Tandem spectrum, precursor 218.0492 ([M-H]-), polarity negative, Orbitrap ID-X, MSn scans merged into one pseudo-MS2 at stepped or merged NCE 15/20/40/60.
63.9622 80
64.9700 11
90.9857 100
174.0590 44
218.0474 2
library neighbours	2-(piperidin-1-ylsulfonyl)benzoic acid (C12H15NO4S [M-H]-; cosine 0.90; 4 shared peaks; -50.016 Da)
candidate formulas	C8H13NO4S (-0.2 ppm), C9H6FN5O (+3.8 ppm), C8H11ClFN3O (-4.5 ppm); 7 CHNOPSFCl formulas within 5 ppm
formula	C8H13NO4S
fragments	174.0590 C7H12NO2S-, 90.9857 C2H3O2S-, 64.9700 HO2S-, 63.9622 O2S-
smiles	C1CN2C(C)(C1)CC(C(=O)O)S2(=O)=O
